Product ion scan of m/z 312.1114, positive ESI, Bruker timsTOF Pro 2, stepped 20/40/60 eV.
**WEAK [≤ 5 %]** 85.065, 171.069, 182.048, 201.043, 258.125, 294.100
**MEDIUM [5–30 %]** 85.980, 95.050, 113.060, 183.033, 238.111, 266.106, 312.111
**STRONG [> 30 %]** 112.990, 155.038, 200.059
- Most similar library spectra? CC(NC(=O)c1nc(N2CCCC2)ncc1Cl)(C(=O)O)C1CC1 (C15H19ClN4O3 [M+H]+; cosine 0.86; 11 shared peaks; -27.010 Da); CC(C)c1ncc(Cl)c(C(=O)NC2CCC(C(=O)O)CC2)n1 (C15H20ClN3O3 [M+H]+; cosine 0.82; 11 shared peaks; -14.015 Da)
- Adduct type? [M+H]+
- Candidate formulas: C11H21NO7S (+0.8 ppm), C14H18ClN3O3 (+1.5 ppm), C15H13N5O3 (+7.3 ppm), C7H14F5N5O3 (+7.9 ppm), C8H16F2N7O2P (-9.6 ppm); 40 CHNOPSFCl formulas within 10 ppm
- What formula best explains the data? C14H18ClN3O3
- Name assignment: 2-{[5-chloro-2-(propan-2-yl)pyrimidin-4-yl]formamido}-2-cyclopropylpropanoic acid
- Tentative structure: CC(C)c1ncc(Cl)c(C(=O)NC(C)(C(=O)O)C2CC2)n1
